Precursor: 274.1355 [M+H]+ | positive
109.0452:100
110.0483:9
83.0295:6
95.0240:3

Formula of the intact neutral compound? C15H16FN3O
Precursor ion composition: C15H17FN3O+
Which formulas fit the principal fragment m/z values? 109.0452 C7H6F+
Deduced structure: C1CCC1N(Cc1ccccc1F)C(=O)c1cc[nH]n1
MS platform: Bruker timsTOF Pro 2
CE: 40 eV
Collision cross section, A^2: 164.2
